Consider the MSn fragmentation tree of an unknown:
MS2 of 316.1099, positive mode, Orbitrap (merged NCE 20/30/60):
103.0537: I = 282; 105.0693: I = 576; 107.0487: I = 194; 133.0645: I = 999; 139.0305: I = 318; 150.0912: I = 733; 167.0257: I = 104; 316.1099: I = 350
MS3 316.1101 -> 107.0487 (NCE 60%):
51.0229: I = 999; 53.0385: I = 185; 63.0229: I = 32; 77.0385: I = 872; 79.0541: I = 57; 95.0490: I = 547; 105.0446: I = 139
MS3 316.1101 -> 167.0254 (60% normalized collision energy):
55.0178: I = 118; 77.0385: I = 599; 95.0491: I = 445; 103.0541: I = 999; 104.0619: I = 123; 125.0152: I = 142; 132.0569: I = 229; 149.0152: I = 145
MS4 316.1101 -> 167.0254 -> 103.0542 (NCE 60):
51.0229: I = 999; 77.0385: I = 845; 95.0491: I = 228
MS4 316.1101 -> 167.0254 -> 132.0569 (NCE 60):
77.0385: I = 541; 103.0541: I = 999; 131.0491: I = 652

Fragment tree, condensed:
C18H19ClNO2+ -(C11H12ClNO)-> C7H7O+
C18H19ClNO2+ -(C9H11NO)-> C9H8ClO+ -(CHClO)-> C8H7+
C18H19ClNO2+ -(C9H11NO)-> C9H8ClO+ -(Cl)-> C9H8O+
Q: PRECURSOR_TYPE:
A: [M+H]+
Q: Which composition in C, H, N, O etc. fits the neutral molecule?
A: C18H18ClNO2
Q: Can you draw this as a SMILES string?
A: O=C(CCc1cccc(Cl)c1)NCC1COc2ccccc21
